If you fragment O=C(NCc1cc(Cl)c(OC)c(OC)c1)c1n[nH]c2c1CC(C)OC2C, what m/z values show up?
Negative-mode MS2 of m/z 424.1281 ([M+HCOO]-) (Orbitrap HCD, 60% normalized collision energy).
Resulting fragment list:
**tall** 107.0606	168.9923	184.0157
**medium** 52.0186	54.0342	170.0001	182.0001	304.0475
**short** 80.0497	219.0187	334.0946
